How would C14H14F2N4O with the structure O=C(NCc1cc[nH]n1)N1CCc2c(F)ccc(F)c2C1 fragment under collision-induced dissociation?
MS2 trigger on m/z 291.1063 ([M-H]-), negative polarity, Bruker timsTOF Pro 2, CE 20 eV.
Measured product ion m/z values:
HIGH, >30%	96.0570 [C4H6N3-] / 122.0358 [C5H4N3O-] / 211.0688 [C10H9F2N2O-]
MID, 5-30%	191.0626 [C10H8FN2O-] / 291.1060 [C14H13F2N4O-]
